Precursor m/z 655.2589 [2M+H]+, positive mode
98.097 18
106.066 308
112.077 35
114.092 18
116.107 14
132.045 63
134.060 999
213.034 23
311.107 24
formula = C14H21N3O4S
fragments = 134.060 C8H8NO+, 132.045 C8H6NO+, 112.077 C6H10NO+, 106.066 C7H8N+
smiles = CC1CN(S(=O)(=O)NCc2ccc(C(N)=O)cc2)CC(C)O1
instrument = Bruker timsTOF Pro 2
collision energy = 60 eV
ccs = 248.6
